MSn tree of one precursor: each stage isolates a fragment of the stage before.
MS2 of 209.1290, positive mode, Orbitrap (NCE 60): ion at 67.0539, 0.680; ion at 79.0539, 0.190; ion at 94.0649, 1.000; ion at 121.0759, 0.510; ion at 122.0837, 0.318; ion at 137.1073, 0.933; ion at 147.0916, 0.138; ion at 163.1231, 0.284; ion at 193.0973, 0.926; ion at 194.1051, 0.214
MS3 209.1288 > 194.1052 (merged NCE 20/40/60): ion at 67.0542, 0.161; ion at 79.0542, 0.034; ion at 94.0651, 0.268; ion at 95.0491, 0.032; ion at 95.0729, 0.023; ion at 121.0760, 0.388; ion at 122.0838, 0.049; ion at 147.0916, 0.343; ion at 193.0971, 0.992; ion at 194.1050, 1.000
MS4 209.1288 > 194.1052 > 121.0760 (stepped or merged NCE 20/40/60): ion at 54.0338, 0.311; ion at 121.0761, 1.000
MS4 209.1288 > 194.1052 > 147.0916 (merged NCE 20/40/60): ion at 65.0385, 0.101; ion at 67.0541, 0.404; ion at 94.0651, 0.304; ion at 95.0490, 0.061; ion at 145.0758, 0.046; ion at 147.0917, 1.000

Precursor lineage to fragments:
C11H17N2O2+ -(CH3)-> C10H14N2O2+ -(C3H5O2)-> C7H9N2+
C11H17N2O2+ -(CH3)-> C10H14N2O2+ -(CH3O2)-> C9H11N2+
Adduct: [M+H]+
Formula: C11H16N2O2
Smiles: CC(C)c1nc2c([nH]1)CC(C(=O)O)CC2
